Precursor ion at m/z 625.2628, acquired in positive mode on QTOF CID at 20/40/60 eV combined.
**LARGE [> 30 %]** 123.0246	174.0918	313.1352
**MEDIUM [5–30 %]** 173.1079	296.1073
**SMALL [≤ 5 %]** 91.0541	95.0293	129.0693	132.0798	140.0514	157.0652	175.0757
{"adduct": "[2M+H]+", "formula": "C18H17FN2O2", "groups": "amide, lactam, benzene ring, aryl fluoride", "smiles": "O=C1CCC(NC(=O)c2cccc(F)c2)C(c2ccccc2)N1"}
